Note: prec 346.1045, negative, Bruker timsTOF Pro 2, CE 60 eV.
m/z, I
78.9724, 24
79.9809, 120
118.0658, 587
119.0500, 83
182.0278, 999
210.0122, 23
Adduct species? [M-H]-. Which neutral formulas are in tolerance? C14H19F2N3O3S (+0.7 ppm), C22H15F2NO (-1.1 ppm), C25H14FN (+2.2 ppm), C13H27Cl2NO3S (+8.4 ppm); 78 CHNOPSFCl formulas within 10 ppm. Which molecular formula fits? C14H19F2N3O3S. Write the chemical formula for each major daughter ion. 182.0278 C8H8NO2S-; 118.0658 C8H8N-; 79.9809 H2NO2S-. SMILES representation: N1(C(=O)NC(C)c2cccc(S(N)(=O)=O)c2)CCCC1C(F)F.
